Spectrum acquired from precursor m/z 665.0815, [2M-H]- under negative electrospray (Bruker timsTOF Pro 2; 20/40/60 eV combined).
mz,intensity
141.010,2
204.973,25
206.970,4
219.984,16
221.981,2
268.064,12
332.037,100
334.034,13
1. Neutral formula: C13H16ClNO5S
2. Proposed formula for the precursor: C26H31Cl2N2O10S2-
3. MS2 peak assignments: 332.037 C13H15ClNO5S-; 268.064 C12H14NO4S-; 219.984 C7H7ClNO3S-; 204.973 C7H6ClO3S-
4. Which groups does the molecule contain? carboxylic acid, methoxy, sulfonamide, benzene ring, aryl chloride
5. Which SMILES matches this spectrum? C=C(C)CC(NS(=O)(=O)c1ccc(OC)cc1Cl)C(=O)O
